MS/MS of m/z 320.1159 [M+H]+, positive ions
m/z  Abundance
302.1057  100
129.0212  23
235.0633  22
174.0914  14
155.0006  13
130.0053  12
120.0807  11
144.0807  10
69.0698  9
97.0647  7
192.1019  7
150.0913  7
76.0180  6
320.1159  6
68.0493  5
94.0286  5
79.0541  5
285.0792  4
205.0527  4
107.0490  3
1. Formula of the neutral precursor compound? C16H18ClN3O2
2. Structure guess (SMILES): O=C(CC1(n2cccc2)CCOCC1)Nc1ccc(Cl)cn1
3. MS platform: Orbitrap ID-X, MSn scans merged into one pseudo-MS2
4. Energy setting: merged NCE 15/20/40/60
